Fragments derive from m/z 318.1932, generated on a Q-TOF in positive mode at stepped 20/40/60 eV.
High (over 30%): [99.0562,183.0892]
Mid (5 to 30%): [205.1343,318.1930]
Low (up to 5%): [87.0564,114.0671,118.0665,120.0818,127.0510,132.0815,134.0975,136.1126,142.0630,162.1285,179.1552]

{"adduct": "[M+H]+", "formula": "C16H23N5O2", "rdbe": "8", "groups": "aniline nitrogen, urea, benzene ring", "smiles": "CCN(CCNC(=O)NCc1nc(C)no1)c1ccccc1C"}
